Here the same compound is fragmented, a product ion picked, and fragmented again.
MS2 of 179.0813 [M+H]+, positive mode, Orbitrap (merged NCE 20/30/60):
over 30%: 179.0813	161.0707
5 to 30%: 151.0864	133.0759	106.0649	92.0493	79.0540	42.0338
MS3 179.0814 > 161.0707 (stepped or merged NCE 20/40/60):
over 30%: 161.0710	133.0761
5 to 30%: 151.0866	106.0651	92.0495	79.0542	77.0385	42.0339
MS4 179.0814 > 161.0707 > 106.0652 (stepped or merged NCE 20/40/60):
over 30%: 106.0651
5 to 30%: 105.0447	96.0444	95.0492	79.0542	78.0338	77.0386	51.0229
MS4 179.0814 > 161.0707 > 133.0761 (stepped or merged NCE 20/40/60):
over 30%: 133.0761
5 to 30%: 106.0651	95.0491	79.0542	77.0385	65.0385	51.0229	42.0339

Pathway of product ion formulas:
C9H11N2O2+ -(H2O)-> C9H9N2O+ -(C2HNO)-> C7H8N+
C9H11N2O2+ -(H2O)-> C9H9N2O+ -(CO)-> C8H9N2+
- From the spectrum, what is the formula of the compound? C9H10N2O2
- Any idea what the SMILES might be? Nc1ncc2c(c1C(=O)O)CCC2
